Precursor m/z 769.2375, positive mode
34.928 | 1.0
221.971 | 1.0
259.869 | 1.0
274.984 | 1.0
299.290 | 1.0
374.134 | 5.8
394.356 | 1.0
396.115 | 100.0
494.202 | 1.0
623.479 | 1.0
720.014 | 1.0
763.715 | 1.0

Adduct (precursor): [2M+Na]+. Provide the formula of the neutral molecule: C16H18F3N3O4. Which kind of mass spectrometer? Bruker timsTOF Pro 2. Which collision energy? 40 eV. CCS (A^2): 256.1.
